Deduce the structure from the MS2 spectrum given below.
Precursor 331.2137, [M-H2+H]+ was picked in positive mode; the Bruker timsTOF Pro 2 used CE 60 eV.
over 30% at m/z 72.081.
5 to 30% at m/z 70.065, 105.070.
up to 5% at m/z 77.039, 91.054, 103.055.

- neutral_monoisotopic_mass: 332.2212
- Precursor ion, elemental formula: C18H27N4O2+
- Peak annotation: 105.070 C8H9+, 72.081 C4H10N+, 70.065 C4H8N+
- What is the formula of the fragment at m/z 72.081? C4H10N+
- m/z 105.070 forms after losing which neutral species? C10H18N4O2
- What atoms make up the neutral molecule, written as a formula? C18H28N4O2
- Hydrogen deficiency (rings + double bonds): 7
- Annotated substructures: amide, tertiary amine, pyridine, piperidine, morpholine
- Translate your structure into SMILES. n1ccc(N(C)C)c(C(=O)N2CCC(C)(N3CCOCC3)CC2)c1
